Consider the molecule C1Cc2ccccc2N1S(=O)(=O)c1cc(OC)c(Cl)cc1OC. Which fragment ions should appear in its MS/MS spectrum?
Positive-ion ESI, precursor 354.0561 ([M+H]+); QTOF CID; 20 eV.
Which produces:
+++ (over 30%): 119.0734 [C8H9N+] | ++ (5 to 30%): 118.0656 [C8H8N+] / 134.0608 / 182.0277 [C8H8NO2S+] / 354.0570 [C16H17ClNO4S+]
Collision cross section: 177.8
